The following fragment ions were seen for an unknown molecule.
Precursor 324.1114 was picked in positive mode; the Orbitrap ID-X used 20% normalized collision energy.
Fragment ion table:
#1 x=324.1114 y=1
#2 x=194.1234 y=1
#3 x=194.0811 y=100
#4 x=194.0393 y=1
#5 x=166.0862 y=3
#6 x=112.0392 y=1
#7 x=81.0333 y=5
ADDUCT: [M+H]+
NEUTRAL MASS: 323.1037
PRECURSOR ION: C15H19ClN3O3+
FRAGMENTS: 194.0811 C10H12NO3+, 166.0862 C9H12NO2+, 81.0333 C5H5O+
FORMULA: C15H18ClN3O3
RDBE: 8
GROUPS: amide; morpholine; furan; pyrazole; aryl chloride
SMILES: Cc1nn(Cc2ccc(C(=O)N3CCOCC3)o2)c(C)c1Cl
